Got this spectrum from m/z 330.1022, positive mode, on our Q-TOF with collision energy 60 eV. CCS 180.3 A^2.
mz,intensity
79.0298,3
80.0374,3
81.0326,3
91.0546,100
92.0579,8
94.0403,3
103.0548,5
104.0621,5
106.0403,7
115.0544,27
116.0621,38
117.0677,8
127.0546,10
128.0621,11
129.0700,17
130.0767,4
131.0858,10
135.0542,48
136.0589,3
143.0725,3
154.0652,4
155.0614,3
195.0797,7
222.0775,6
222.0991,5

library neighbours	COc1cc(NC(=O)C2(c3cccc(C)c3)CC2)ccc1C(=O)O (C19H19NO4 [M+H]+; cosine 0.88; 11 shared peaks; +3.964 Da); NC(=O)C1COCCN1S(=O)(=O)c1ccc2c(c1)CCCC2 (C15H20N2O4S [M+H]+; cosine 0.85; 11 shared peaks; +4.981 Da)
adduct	[M+H]+
formula	C15H15N5O2S
fragments	131.0858 C10H11+; 129.0700 C10H9+; 116.0621 C9H8+; 115.0544 C9H7+; 91.0546 C7H7+
diagnostic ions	91.0546 = benzyl/tropylium
smiles	O=S(=O)(Nc1nc2cnccn2n1)c1ccc2c(c1)CCCC2
name	N-{[1,2,4]triazolo[1,5-a]pyrazin-2-yl}-5,6,7,8-tetrahydronaphthalene-2-sulfonamide
